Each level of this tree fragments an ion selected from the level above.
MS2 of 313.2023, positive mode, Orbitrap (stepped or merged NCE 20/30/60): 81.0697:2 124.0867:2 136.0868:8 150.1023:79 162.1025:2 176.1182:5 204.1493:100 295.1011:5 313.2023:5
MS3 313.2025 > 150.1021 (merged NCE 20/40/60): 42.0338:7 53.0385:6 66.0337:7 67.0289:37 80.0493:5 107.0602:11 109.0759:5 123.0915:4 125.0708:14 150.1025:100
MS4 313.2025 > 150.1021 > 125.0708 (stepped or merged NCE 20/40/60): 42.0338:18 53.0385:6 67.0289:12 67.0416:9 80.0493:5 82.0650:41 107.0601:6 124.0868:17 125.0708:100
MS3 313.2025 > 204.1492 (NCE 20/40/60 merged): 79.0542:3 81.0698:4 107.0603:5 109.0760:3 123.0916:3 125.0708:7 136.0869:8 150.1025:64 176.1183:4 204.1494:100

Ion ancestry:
C18H25N4O+ -(C10H13NO)-> C8H12N3+
C18H25N4O+ -(C6H7NO)-> C12H18N3+
adduct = [M+H]+
formula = C18H24N4O
smiles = Cc1cccc(OCC2CCCN(c3nc(C)cc(C)n3)C2)n1
